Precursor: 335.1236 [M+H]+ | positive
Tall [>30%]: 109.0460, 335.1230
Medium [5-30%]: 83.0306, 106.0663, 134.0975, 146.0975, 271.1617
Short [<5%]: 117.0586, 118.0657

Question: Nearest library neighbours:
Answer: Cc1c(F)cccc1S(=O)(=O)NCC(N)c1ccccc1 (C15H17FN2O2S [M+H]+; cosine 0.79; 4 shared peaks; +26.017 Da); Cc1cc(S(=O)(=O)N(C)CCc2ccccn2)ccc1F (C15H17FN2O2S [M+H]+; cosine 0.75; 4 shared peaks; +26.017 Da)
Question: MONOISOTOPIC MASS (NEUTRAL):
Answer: 334.1151
Question: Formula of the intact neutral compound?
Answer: C17H19FN2O2S
Question: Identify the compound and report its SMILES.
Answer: O=S(=O)(Cc1ccccc1F)NCC1(c2ccccn2)CCC1
Question: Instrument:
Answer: Bruker timsTOF Pro 2
Question: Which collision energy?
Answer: 20/40/60 eV combined
